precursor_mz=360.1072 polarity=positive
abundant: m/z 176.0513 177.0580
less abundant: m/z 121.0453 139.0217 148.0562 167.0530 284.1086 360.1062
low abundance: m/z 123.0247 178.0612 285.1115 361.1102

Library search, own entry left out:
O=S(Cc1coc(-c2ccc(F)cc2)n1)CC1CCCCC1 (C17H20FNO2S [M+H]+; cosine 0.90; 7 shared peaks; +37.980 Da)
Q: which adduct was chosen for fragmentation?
[M+H]+
Formula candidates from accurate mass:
C10H18F5NO7 (-1.2 ppm), C19H18FNO3S (+2.2 ppm), C11H17N7O5S (-3.5 ppm), C14H22ClF3NO2P (-8.2 ppm), C10H22ClN5O5S (-8.6 ppm); 95 CHNOPSFCl formulas within 10 ppm
Candidate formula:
C19H18FNO3S
Which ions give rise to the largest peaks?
176.0513 C10H7FNO+; 167.0530 C9H11OS+; 148.0562 C9H7FN+; 139.0217 C7H7OS+
Structure, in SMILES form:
Cc1ccccc1OCCS(=O)Cc1coc(-c2ccc(F)cc2)n1
Compound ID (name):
2-(4-fluorophenyl)-4-{[2-(2-methylphenoxy)ethanesulfinyl]methyl}-1,3-oxazole
MS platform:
Bruker timsTOF Pro 2
Energy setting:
20 eV
CCS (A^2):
176.9
